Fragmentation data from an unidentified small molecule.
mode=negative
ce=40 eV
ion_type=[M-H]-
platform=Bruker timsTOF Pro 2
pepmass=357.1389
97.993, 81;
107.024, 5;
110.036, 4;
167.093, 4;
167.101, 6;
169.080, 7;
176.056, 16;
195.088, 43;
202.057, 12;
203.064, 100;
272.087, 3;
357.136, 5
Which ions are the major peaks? 203.064 C11H11N2S-, 202.057 C11H10N2S-, 107.024 C5H3N2O-, 97.993 C3H2N2S-
So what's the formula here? C18H22N4O2S
Putative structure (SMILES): Cc1cccc(Cc2cnc(NC(=O)CN3CCN(C)C(=O)C3)s2)c1
